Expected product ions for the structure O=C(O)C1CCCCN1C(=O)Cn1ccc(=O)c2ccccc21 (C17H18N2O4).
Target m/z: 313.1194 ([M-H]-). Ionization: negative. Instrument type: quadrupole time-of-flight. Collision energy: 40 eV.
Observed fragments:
[184.041,999] = C11H6NO2-, [128.072,495] = C6H10NO2-, [144.046,277] = C9H6NO-, [128.052,84] = C9H6N-, [158.062,54] = C10H8NO-, [295.108,42] = C17H15N2O3-, [157.053,36] = C10H7NO-
